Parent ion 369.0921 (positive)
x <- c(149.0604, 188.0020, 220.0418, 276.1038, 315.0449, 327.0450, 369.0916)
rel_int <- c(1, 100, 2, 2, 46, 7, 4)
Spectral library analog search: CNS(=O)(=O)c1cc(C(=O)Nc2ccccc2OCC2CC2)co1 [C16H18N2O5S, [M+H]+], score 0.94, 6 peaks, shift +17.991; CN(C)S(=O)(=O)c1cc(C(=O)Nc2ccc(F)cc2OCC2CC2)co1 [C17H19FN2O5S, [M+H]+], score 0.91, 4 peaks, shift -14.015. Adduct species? [M+H]+. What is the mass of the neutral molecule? 368.0842. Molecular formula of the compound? C16H17FN2O5S. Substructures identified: amide; sulfonamide; benzene ring; furan; aryl fluoride. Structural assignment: CNS(=O)(=O)c1cc(C(=O)Nc2cc(F)ccc2OCC2CC2)co1. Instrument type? Bruker timsTOF Pro 2. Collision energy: 20 eV. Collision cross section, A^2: 187.8.
